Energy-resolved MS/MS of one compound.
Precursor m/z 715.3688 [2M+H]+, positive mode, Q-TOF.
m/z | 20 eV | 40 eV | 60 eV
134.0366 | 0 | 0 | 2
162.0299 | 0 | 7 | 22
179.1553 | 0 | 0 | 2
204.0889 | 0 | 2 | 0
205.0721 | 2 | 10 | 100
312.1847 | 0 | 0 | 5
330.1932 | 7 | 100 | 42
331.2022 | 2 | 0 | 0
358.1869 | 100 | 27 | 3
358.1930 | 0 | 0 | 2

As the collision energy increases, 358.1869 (C18H24N5O3+) gives way to 205.0721 (C9H9N4O2+) as the dominant ion.
Fragments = 358.1869 C18H24N5O3+; 330.1932 C17H24N5O2+; 205.0721 C9H9N4O2+; 162.0299 C7H4N3O2+
Formula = C18H23N5O3
Name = 3-(cyclohexylmethyl)-4-{2-oxo-1H,2H,3H-imidazo[4,5-b]pyridine-5-carbonyl}piperazin-2-one
Smiles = O=C1NCCN(C(=O)c2ccc3[nH]c(=O)[nH]c3n2)C1CC1CCCCC1
